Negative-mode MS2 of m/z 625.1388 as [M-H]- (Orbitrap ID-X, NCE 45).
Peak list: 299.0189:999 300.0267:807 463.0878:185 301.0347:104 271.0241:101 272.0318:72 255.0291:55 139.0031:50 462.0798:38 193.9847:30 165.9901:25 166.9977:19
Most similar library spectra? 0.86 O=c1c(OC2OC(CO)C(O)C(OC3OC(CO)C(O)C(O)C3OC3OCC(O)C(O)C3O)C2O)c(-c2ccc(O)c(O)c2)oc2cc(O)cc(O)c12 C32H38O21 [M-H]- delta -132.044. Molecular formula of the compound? C27H30O17. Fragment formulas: 463.0878 C21H19O12-, 300.0267 C15H8O7-, 299.0189 C15H7O7-. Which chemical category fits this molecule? Phenylpropanoids and polyketides > Flavonoids. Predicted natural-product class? Shikimates and Phenylpropanoids; Flavonoids. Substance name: Linocinamarin. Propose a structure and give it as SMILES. O=c1c(OC2OC(CO)C(O)C(O)C2O)c(-c2ccc(O)cc2)oc2c(OC3OC(CO)C(O)C(O)C3O)c(O)cc(O)c12.
